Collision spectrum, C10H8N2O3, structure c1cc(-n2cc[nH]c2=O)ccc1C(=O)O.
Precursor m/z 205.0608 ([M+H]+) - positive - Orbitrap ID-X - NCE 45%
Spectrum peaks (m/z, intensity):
56.0128/13%; 83.0236/16% C3H3N2O+; 91.0538/100%; 95.0488/12% C6H7O+; 104.0491/19%; 105.0331/33% C7H5O+; 106.0647/22%; 116.0491/45%; 117.0570/29%; 118.0648/72%; 131.0600/31% C8H7N2+; 132.0678/16% C8H8N2+; 133.0756/21% C8H9N2+; 134.0596/6%; 159.0549/31% C9H7N2O+; 160.0627/15% C9H8N2O+; 161.0706/51% C9H9N2O+; 177.0657/23% C9H9N2O2+; 187.0500/19% C10H7N2O2+; 205.0606/10% C10H9N2O3+
